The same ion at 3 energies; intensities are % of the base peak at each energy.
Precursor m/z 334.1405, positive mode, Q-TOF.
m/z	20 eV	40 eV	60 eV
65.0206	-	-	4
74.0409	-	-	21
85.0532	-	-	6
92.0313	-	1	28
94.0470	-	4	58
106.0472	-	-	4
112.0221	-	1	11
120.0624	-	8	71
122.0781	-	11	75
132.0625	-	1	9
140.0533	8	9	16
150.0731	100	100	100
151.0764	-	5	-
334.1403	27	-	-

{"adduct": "[M+H]+", "fragments": "150.0731 C6H10F2NO+; 140.0533 C7H10NS+; 122.0781 C5H10F2N+; 120.0624 C5H8F2N+; 112.0221 C5H6NS+; 94.0470 C3H6F2N+; 92.0313 C3H4F2N+; 74.0409 C3H5FN+", "formula": "C14H21F2N3O2S", "smiles": "CCC(NC(=O)C1COCCN1CC(F)F)c1nc(C)cs1"}
